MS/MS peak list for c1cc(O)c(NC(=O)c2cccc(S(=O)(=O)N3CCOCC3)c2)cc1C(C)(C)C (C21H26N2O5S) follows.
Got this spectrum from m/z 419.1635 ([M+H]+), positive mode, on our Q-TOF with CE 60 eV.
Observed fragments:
[77.0389, 220]
[86.0601, 107]
[104.0259, 107]
[105.0337, 1000]
[120.0208, 137]
[121.0285, 277]
[168.9958, 283]
[186.0553, 347]
